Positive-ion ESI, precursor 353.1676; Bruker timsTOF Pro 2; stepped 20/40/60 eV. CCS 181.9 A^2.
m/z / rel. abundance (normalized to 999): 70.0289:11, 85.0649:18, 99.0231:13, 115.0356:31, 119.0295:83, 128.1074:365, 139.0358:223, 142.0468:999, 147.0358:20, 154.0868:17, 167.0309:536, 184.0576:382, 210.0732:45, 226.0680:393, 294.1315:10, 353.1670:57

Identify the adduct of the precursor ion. [M+H]+
Neutral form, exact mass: 352.1598
Give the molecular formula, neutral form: C18H22F2N2O3
Main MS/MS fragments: 226.0680 C11H10F2NO2+; 210.0732 C11H10F2NO+; 184.0576 C9H8F2NO+; 167.0309 C9H5F2O+; 142.0468 C7H6F2N+; 139.0358 C8H5F2+; 128.1074 C7H14NO+; 119.0295 C8H4F+
Assigned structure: CC(=O)NC(CC(=O)N1CCOCC12CCC2)c1ccc(F)cc1F
